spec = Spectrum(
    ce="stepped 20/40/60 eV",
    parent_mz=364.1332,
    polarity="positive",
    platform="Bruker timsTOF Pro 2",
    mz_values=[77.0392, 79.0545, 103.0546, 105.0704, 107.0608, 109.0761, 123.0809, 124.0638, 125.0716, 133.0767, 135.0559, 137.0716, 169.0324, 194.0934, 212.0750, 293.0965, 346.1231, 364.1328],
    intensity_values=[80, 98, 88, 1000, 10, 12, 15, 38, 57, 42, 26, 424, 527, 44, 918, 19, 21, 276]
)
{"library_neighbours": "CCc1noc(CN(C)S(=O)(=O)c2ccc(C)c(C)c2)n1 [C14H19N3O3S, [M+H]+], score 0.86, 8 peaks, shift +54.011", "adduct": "[M+H]+", "candidate_formulas": "C16H19FN5O2P (-0.3 ppm), C17H21N3O4S (+1.8 ppm), C14H20ClF2N5O2 (-4.0 ppm), C10H21F3N5O4P (-6.6 ppm), C14H23Cl2N5O2 (+8.4 ppm); 93 CHNOPSFCl formulas within 10 ppm", "formula": "C17H21N3O4S", "fragments": "212.0750 C10H14NO2S+, 169.0324 C8H9O2S+, 105.0704 C8H9+", "name": "N-(2-hydroxy-6-methylpyridin-3-yl)-2-(N-methyl-3,4-dimethylbenzenesulfonamido)acetamide", "smiles": "Cc1ccc(NC(=O)CN(C)S(=O)(=O)c2ccc(C)c(C)c2)c(O)n1"}
